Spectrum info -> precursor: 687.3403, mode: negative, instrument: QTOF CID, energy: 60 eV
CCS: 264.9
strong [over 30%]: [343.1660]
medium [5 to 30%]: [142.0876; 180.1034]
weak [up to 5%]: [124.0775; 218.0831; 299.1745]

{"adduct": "[2M-H]-", "neutral_mass": "344.1736", "fragments": "343.1660 C19H23N2O4-; 218.0831 C12H12NO3-; 180.1034 C10H14NO2-; 142.0876 C7H12NO2-", "formula": "C19H24N2O4", "rdbe": "9", "groups": "carboxylic acid, amide, lactam, benzene ring", "smiles": "O=C(O)C1CCC(NC(=O)C2CC(=O)N(Cc3ccccc3)C2)CC1", "name": "4-(1-benzyl-5-oxopyrrolidine-3-amido)cyclohexane-1-carboxylic acid"}
